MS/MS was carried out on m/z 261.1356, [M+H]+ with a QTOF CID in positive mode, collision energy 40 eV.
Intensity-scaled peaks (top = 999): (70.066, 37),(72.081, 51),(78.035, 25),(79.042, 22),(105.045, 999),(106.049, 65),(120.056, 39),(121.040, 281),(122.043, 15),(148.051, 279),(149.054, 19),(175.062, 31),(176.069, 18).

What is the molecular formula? C13H16N4O2
Suggested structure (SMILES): CC(=O)NC(c1nc(-c2ccncc2)no1)C(C)C
